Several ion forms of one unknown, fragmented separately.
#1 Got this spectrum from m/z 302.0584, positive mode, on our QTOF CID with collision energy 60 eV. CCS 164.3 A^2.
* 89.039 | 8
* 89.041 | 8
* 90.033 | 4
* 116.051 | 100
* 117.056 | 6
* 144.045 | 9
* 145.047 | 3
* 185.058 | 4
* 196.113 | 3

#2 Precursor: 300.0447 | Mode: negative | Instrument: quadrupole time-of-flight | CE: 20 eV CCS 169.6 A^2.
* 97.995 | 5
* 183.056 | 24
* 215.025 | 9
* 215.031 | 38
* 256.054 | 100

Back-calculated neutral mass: 301.0511 from 302.0584 as [M+H]+, 301.0520 from 300.0447 as [M-H]-.
- Predicted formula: C14H11N3O3S
- Identify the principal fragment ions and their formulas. from the [M-H]- precursor, 256.054 C13H10N3OS-
- Identify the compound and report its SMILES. O=C(NCc1nc(C(=O)O)cs1)c1cc2ccccn2c1
